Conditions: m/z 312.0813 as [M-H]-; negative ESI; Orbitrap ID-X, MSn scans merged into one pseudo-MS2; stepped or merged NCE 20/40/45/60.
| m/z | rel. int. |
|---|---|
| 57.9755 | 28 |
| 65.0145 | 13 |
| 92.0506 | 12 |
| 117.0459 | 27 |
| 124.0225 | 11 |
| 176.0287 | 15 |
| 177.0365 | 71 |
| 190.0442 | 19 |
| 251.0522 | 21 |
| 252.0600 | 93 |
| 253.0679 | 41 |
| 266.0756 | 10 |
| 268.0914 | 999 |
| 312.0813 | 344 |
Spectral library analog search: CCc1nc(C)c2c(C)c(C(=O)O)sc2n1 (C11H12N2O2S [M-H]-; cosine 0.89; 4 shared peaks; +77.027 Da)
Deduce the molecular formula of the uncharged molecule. C16H15N3O2S
Which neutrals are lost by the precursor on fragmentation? CO2 (carbon dioxide) to 268.0914
Connectivity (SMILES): OC(=O)c1ccc(Nc2nc(C)nc3sc(C)c(C)c23)cc1
